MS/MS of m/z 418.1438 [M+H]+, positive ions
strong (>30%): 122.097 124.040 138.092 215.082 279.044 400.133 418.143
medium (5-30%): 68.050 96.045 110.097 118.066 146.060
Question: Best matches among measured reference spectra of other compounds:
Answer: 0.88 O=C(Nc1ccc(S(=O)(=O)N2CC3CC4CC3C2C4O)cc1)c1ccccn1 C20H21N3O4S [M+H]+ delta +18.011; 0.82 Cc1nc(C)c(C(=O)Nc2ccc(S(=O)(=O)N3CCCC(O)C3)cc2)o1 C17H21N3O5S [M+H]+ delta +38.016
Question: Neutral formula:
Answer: C20H23N3O5S
Question: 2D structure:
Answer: Cc1nc(C)c(C(=O)Nc2ccc(S(=O)(=O)N3CC4CC5CC4C3C5O)cc2)o1
Question: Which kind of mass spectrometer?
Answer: Bruker timsTOF Pro 2
Question: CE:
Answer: 20/40/60 eV combined
Question: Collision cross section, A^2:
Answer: 204.7
